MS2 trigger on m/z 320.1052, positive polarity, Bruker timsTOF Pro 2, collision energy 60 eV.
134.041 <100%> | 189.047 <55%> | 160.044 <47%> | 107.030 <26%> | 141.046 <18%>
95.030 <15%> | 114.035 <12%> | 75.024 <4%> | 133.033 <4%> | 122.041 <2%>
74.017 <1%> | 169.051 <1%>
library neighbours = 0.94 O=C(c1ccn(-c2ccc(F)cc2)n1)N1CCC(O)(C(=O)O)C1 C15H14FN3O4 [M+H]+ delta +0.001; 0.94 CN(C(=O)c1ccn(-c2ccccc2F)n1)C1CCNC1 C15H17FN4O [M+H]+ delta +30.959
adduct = [M+H]+
formula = C15H14FN3O4
fragments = 189.047 C10H6FN2O+, 160.044 C9H5FN2+, 95.030 C6H4F+
name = 4-[1-(4-fluorophenyl)-1H-pyrazole-3-carbonyl]morpholine-3-carboxylic acid
smiles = c1cc(F)ccc1-n1ccc(C(=O)N2CCOCC2C(=O)O)n1
